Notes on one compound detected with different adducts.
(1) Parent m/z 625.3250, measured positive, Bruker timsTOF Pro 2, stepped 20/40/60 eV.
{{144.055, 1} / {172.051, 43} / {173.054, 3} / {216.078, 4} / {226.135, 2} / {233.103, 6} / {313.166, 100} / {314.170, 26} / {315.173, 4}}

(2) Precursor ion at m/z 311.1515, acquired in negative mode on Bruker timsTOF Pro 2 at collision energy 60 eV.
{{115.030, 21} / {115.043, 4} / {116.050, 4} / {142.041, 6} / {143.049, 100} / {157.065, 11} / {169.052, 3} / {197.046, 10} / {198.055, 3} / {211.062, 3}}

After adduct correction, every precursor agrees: 312.1589 from 625.3250 as [2M+H]+, 312.1588 from 311.1515 as [M-H]-.
1. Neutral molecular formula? C17H20N4O2
2. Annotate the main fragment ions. from the [M-H]- precursor, 197.046 C10H5N4O-; 143.049 C10H7O-; 142.041 C8H4N3-; 116.050 C8H6N-; 115.043 C8H5N-
3. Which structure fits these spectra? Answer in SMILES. O=C(c1cccc(-c2ncn[nH]2)c1)N1CCOC2(CCCC2)C1
4. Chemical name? 9-[3-(1H-1,2,4-triazol-5-yl)benzoyl]-6-oxa-9-azaspiro[4.5]decane
